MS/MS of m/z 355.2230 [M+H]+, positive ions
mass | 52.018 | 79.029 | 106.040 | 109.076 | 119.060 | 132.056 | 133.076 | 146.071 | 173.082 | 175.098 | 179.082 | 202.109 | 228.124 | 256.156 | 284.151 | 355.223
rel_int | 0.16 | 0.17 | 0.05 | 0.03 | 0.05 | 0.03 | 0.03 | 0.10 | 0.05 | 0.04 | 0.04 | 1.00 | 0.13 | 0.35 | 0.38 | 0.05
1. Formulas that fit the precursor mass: C18H30N2O5 (+0.7 ppm), C11H30N8O3S (-1.2 ppm), C19H26N6O (-3.1 ppm); 19 CHNOPSFCl formulas within 5 ppm
2. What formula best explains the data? C19H26N6O
3. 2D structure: C1CCN(C(=O)C2CCN(c3cncc(-n4nc(C)cc4C)n3)CC2)C1
4. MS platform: Orbitrap ID-X, MSn scans merged into one pseudo-MS2
5. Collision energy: merged NCE 20/40/45/60
